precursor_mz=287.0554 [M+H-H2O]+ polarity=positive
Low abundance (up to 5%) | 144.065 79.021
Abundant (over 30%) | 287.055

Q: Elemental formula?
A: C15H12O7
Q: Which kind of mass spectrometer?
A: Orbitrap ID-X
Q: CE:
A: NCE 20%
